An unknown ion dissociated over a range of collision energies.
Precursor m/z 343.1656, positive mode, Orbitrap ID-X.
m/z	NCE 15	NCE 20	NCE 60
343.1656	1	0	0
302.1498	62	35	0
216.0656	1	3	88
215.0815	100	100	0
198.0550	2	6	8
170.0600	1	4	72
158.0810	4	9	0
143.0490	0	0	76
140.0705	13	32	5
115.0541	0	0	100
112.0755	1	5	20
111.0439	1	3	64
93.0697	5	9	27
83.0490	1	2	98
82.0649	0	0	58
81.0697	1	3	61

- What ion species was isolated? [M+H]+
- Best-fit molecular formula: C19H22N2O4
- Can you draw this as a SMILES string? O=C(NC1(CCO)CCOCC1)c1noc2c1CCc1ccccc1-2
